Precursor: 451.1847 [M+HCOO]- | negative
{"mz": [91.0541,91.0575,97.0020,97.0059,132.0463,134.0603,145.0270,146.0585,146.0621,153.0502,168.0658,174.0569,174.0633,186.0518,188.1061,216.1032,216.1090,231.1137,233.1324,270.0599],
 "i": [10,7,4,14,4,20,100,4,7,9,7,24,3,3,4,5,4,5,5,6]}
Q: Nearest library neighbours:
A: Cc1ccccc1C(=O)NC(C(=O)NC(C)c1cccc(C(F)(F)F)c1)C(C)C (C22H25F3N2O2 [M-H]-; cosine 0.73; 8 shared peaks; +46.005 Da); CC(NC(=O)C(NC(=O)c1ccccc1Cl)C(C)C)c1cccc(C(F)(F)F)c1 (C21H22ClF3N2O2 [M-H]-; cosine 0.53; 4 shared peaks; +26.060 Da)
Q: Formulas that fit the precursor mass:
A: C22H25F3N2O2 (-0.8 ppm), C15H22F4N8O (+3.0 ppm), C14H26F4N4O5 (+6.3 ppm); 116 CHNOPSFCl formulas within 10 ppm
Q: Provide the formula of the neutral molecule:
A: C22H25F3N2O2
Q: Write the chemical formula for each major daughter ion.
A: 231.1137 C13H15N2O2-, 216.1032 C13H14NO2-, 188.1061 C12H14NO-, 186.0518 C9H7F3N-, 153.0502 C9H7F2-, 145.0270 C7H4F3-, 134.0603 C8H8NO-, 91.0541 C7H7-
Q: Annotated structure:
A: Cc1ccccc1C(=O)NC(C(=O)NC(C)c1ccc(C(F)(F)F)cc1)C(C)C
Q: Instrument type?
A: Bruker timsTOF Pro 2
Q: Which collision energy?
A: 60 eV
Q: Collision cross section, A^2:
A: 203.5
